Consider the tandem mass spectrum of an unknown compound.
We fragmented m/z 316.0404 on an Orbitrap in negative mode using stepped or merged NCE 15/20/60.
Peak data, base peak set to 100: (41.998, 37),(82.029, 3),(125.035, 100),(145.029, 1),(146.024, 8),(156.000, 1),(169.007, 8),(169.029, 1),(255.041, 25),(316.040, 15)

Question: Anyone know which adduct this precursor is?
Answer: [M-H]-
Question: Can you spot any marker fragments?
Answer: 41.998 = cyanate
Question: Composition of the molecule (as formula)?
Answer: C14H11N3O4S
Question: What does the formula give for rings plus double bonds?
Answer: 11
Question: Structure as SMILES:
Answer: O=C1c2ccccc2C(=O)N1CSCc1cc(=O)[nH]c(=O)[nH]1
